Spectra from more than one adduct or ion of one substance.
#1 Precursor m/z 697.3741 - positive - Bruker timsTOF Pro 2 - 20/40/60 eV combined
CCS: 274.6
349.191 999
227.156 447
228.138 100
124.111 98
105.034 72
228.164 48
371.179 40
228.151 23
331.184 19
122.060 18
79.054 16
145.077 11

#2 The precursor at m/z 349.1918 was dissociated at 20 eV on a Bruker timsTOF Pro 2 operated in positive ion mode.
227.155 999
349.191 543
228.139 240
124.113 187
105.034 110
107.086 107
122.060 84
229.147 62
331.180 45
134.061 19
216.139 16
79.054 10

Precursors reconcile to 348.1834 from 697.3741 as [2M+H]+, 348.1845 from 349.1918 as [M+H]+.
{"formula": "C22H24N2O2", "fragments": "from the [M+H]+ precursor, 228.139 C15H18NO+, 227.155 C15H19N2+, 124.113 C8H14N+, 107.086 C8H11+, 105.034 C7H5O+", "smiles": "O=C(NCC1CC2(CCC2)CN1C(=O)c1ccccc1)c1ccccc1"}
